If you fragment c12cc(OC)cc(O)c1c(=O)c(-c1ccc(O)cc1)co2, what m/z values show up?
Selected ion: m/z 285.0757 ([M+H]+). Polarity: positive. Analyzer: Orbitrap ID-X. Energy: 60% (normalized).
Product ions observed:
strong (>30%): 91.0540 167.0338 229.0859 242.0574 [C14H10O4+]
medium (5-30%): 119.0490 [C8H7O+] 141.0697 145.0281 [C9H5O2+] 163.0388 [C9H7O3+] 168.0569 169.0647 186.0675 211.0754 [C14H11O2+] 214.0626 224.0469 [C14H8O3+] 257.0809 [C15H13O4+] 285.0760 [C16H13O5+]
